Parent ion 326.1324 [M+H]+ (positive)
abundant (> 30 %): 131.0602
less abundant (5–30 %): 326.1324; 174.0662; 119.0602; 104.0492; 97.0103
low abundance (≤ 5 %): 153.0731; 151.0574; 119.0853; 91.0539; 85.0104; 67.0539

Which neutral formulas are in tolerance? C18H19N3OS (+0.7 ppm), C10H20F5N3OS (+1.2 ppm), C10H23N5O3S2 (+2.7 ppm), C7H19ClF3N7O2 (+3.2 ppm); 24 CHNOPSFCl formulas within 5 ppm. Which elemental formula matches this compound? C18H19N3OS. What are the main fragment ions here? 174.0662 C9H8N3O+, 131.0602 C8H7N2+, 119.0602 C7H7N2+, 104.0492 C7H6N+, 97.0103 C5H5S+. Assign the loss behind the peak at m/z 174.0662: C9H12S. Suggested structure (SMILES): O=C(NCc1cnn2ccccc12)C1(c2cccs2)CCCC1. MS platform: Orbitrap ID-X. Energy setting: merged NCE 20/30/60.
